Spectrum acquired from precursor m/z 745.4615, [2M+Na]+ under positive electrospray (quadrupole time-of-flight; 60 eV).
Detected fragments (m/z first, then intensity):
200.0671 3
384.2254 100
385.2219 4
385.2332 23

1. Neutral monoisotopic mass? 361.2365
2. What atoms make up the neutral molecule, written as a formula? C20H31N3O3
3. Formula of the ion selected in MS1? C40H62N6NaO6+
4. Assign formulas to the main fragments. 384.2254 C20H31N3NaO3+
